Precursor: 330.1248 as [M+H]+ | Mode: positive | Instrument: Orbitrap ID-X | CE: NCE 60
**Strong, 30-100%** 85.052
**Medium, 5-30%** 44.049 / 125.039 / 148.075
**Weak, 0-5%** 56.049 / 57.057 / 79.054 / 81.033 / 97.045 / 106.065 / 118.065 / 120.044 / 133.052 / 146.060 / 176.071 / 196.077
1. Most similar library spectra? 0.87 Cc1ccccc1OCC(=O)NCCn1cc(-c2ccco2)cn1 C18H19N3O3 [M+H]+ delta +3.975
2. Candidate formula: C17H16FN3O3
3. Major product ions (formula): 196.077 C10H11FNO2+, 148.075 C9H10NO+, 125.039 C7H6FO+, 85.052 C4H7NO+, 44.049 C2H6N+
4. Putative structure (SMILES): O=C(COc1ccccc1F)NCCn1cc(-c2ccoc2)cn1
